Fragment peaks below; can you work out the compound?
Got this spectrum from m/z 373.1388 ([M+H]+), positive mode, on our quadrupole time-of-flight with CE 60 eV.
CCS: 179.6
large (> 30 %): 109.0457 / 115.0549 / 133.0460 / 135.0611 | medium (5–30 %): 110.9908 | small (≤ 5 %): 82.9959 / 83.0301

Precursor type [M+H]+; M(neutral) = 373.1388 - 1.0073 = 372.1315 Da.
113 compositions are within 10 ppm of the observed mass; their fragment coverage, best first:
C13H21FN8S2 +0.2 ppm, 100%
C15H16F4N6O -1.7 ppm, 100%
C14H20F4N2O5 +1.9 ppm, 100%
C20H21FN2O2S +2.0 ppm, 100%
Fragments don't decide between C20H21FN2O2S and C13H21FN8S2 here. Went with C20H21FN2O2S (+2.0 ppm, RDBE 11).
Candidate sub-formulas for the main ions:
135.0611 C9H8F+, loss of C11H14N2O2S
133.0460 C9H6F+, loss of C11H16N2O2S
109.0457 C7H6F+, loss of C13H16N2O2S; fluorobenzyl
Annotation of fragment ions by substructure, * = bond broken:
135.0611 *C1(c2ccc(F)cc2)CC1
133.0460 *C1(c2ccc(F)cc2)CC1
Final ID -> O=C(c1ccsc1)N1CCCN(C(=O)C2(c3ccc(F)cc3)CC2)CC1 | C20H21FN2O2S
Isomers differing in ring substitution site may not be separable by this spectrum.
